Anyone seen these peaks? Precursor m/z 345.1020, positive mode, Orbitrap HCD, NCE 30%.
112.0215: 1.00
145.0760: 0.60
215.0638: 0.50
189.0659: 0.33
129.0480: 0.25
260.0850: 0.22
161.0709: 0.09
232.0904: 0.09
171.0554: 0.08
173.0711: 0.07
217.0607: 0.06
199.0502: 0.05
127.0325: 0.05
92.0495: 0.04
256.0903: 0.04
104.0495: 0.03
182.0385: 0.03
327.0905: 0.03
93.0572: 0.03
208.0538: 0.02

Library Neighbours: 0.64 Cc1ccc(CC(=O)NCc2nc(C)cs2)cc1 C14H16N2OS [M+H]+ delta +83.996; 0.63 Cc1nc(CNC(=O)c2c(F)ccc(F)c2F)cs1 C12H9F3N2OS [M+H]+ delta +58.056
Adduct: [M+H]+
Candidate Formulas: C16H16N4O3S (+1.2 ppm), C21H13FN2O2 (-4.0 ppm), C13H14F2N4O5 (+4.4 ppm); 45 CHNOPSFCl formulas within 5 ppm
Formula: C16H16N4O3S
Fragments: 260.0850 C13H14N3OS+, 189.0659 C10H9N2O2+, 145.0760 C9H9N2+, 129.0480 C5H9N2S+, 112.0215 C5H6NS+
Smiles: Cc1csc(CNC(=O)C2CC(C(=O)O)=NN2c2ccccc2)n1
Name: 5-{[(4-methyl-1,3-thiazol-2-yl)methyl]carbamoyl}-1-phenyl-4,5-dihydro-1H-pyrazole-3-carboxylic acid
